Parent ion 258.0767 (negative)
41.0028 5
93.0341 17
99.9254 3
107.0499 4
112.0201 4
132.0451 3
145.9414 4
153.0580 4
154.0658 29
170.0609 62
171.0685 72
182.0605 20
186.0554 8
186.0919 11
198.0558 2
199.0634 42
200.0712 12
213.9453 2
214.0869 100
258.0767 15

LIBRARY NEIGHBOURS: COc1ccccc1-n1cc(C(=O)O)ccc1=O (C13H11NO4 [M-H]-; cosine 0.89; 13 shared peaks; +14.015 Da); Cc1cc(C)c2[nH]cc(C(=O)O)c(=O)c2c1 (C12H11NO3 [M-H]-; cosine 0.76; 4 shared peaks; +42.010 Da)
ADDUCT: [M-H]-
CANDIDATE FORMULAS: C9H14ClN5O2 (+1.4 ppm), C14H13NO4 (-1.9 ppm), C9H13F4NO3 (+3.2 ppm), C7H13N7O2S (-4.5 ppm); 11 CHNOPSFCl formulas within 5 ppm
FORMULA: C14H13NO4
NEUTRAL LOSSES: CO2 (carbon dioxide) to 214.0869
GROUPS: carboxylic acid; methoxy; benzene ring; pyridine
SMILES: COc1ccc(C)cc1-n1cc(C(=O)O)ccc1=O
INSTRUMENT: Orbitrap ID-X
COLLISION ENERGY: merged NCE 20/30/60
